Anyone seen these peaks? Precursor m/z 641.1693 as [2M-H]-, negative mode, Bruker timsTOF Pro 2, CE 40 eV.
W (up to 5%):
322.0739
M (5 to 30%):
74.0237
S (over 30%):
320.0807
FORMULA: C15H16ClN3O3
PRECURSOR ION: C30H31Cl2N6O6-
FRAGMENTS: 320.0807 C15H15ClN3O3-; 74.0237 C2H4NO2-
DIAGNOSTIC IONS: 74.0237 = glycinate
GROUPS: carboxylic acid; amide; benzene ring; pyrazole; aryl chloride
SMILES: Cc1nn(-c2ccc(Cl)cc2)c(C)c1CC(=O)NCC(=O)O
